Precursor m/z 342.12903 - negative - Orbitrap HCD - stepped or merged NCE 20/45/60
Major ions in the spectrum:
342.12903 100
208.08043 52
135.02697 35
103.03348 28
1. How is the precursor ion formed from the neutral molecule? [M-H]-
2. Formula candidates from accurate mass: C16H15F2N7 (+1.8 ppm), C18H21N3O2S (+2.5 ppm), C16H23FNO4P (+4.2 ppm), C15H25ClF3NS (+4.3 ppm), C10H25N5O4S2 (+4.4 ppm); 30 CHNOPSFCl formulas within 5 ppm
3. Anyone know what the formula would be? C18H21N3O2S
4. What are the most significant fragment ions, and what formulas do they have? 208.08043 C11H14NOS-; 135.02697 C8H7S-
5. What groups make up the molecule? amide, pyridine, thiophene
6. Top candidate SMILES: C(=O)(c1cc2c(s1)CCC(C(=O)NCc1ccncc1)C2)N(C)C
7. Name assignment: N2,N2-DIMETHYL-N5-[(PYRIDIN-4-YL)METHYL]-4,5,6,7-TETRAHYDRO-1-BENZOTHIOPHENE-2,5-DICARBOXAMIDE
